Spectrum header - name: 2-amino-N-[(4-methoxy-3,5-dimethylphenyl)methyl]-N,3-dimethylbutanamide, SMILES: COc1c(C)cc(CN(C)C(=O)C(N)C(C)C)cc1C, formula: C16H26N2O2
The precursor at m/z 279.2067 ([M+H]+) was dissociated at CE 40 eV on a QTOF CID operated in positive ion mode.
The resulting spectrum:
MZ	Relative
65.038	6
91.054	5
92.058	7
98.036	7
105.073	26
133.067	9
149.097	100
